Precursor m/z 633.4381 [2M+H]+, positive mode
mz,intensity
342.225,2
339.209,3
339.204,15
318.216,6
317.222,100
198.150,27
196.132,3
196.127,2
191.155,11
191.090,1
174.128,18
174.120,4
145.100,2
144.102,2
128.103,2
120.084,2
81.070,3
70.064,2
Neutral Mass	316.2151
Formula	C19H28N2O2
Fragments	317.222 C19H29N2O2+; 198.150 C11H20NO2+; 174.128 C12H16N+
Smiles	C1c2ccccc2N(C)CC(CC)N1C(=O)C1CCC(O)CC1
Instrument	Bruker timsTOF Pro 2
Collision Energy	20/40/60 eV combined
Ccs	256.7
